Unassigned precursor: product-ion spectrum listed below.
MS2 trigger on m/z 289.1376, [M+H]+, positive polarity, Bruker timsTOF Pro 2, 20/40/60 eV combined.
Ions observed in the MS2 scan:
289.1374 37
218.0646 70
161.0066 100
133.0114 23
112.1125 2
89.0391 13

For [M+H]+ the neutral molecule weighs 289.1376 - 1.0073 = 288.1303.
The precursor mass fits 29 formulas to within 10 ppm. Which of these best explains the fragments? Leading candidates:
C8H22ClFN6S +1.4 ppm, 82%
C10H19F3N2O4 +2.2 ppm, 94%
C16H20N2OS +2.4 ppm, 100%
The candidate C16H20N2OS wins on explained fragment intensity; error +2.4 ppm, RDBE 8.
What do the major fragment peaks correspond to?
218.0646 C12H12NOS+, loss of pyrrolidine (C4H9N)
161.0066 C9H5OS+, loss of C7H16N2
133.0114 C8H5S+, loss of C8H16N2O
Each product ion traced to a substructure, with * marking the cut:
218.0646 *C(C)CNC(=O)c1cc2ccccc2s1
161.0066 *C(=O)c1cc2ccccc2s1
133.0114 *c1cc2ccccc2s1
Pretty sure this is CC(CNC(=O)c1cc2ccccc2s1)N1CCCC1 - formula checks out as C16H20N2OS.
